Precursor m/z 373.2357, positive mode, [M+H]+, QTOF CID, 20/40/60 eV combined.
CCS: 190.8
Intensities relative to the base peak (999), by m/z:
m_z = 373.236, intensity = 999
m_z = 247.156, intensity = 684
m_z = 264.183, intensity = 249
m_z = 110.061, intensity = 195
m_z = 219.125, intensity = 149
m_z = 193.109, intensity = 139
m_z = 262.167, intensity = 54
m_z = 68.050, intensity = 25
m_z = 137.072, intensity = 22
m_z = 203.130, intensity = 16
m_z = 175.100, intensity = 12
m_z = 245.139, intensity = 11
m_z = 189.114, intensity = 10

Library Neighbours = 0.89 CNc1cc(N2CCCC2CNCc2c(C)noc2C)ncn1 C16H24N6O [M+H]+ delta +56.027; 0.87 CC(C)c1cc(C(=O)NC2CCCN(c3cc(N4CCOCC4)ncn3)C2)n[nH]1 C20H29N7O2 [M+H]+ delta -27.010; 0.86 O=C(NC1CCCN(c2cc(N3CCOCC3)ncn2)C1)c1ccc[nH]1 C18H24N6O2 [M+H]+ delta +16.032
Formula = C19H28N6O2
Precursor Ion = C19H29N6O2+
Fragments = 264.183 C13H22N5O+, 247.156 C13H19N4O+, 219.125 C11H15N4O+, 193.109 C9H13N4O+, 110.061 C6H8NO+
Groups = secondary amine; piperidine; morpholine; pyrimidine
Smiles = Cc1noc(C)c1CNC1CCCN(c2cc(N3CCOCC3)ncn2)C1
